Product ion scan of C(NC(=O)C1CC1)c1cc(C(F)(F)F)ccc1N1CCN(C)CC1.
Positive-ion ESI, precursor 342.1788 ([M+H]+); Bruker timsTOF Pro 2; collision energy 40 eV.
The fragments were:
69.0335	14
70.0652	22
166.0461	7
186.0529	21
214.0845	100
242.1031	39
245.1264	26
257.1264	26
